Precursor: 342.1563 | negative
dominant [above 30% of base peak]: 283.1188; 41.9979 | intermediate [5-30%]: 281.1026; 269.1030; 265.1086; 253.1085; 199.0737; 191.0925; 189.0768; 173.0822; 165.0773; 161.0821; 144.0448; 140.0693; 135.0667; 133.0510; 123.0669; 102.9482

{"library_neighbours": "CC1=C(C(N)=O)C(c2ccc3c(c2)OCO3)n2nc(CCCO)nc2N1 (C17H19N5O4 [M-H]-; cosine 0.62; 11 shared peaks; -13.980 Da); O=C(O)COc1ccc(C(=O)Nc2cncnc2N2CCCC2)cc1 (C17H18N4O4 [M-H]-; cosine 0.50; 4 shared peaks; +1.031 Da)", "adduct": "[M-H]-", "formula": "C17H21N5O3", "fragments": "283.1188 C15H15N4O2-, 269.1030 C14H13N4O2-, 191.0925 C9H11N4O-, 133.0510 C6H5N4-, 41.9979 CNO-", "name": "2-(3-Hydroxypropyl)-7-(4-methoxyphenyl)-5-methyl-4,7-dihydro-[1,2,4]triazolo[1,5-a]pyrimidine-6-carboxamide", "smiles": "COc1ccc(C2C(C(N)=O)=C(C)Nc3nc(CCCO)nn32)cc1", "instrument": "Orbitrap ID-X", "collision_energy": "60% (normalized)"}
